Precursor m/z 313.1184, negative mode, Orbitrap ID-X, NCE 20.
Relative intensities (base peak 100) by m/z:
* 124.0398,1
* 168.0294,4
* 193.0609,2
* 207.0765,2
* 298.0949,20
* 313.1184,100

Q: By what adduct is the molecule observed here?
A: [M-H]-
Q: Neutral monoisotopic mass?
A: 314.1267
Q: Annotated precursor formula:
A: C17H17N2O4-
Q: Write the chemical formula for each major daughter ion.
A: 298.0949 C16H14N2O4-
Q: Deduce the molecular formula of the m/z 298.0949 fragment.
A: C16H14N2O4-
Q: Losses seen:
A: CH3 (a methyl radical) to 298.0949
Q: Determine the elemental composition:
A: C17H18N2O4
Q: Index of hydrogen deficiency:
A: 10
Q: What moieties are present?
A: amide, methoxy, benzene ring, pyridine, morpholine
Q: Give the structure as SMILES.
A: COc1c[nH]c(C(=O)N2CCOC(c3ccccc3)C2)cc1=O
